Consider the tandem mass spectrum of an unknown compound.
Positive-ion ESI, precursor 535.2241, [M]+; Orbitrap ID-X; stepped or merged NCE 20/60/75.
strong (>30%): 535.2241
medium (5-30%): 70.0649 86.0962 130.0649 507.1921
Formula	C33H31N2O5+
Smiles	O=C(O)c1ccc(C(=O)O)c(C2=c3cc4c5c(c3Oc3c2cc2c6c3CCCN6CCC2)CCC[N+]=5CCC4)c1
